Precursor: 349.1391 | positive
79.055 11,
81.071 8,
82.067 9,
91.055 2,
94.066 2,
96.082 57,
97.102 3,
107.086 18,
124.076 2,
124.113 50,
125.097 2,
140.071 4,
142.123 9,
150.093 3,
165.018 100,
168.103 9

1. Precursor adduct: [M+H]+
2. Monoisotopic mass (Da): 348.1308
3. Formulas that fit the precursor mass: C18H21FN2O2S (+3.0 ppm), C15H25O7P (-5.6 ppm), C9H25ClN6O4S (-8.1 ppm), C18H18F2N2O3 (+9.4 ppm); 85 CHNOPSFCl formulas within 10 ppm
4. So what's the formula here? C18H21FN2O2S
5. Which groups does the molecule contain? alcohol, urea, benzene ring, piperidine, pyrrolidine, thiophene, aryl fluoride
6. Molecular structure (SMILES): CC1C(O)CC2CCC1N2C(=O)NCc1cc2cc(F)ccc2s1
7. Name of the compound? N-[(5-fluoro-1-benzothiophen-2-yl)methyl]-3-hydroxy-2-methyl-8-azabicyclo[3.2.1]octane-8-carboxamide
8. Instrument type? Bruker timsTOF Pro 2
9. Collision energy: 40 eV
10. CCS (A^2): 183.5
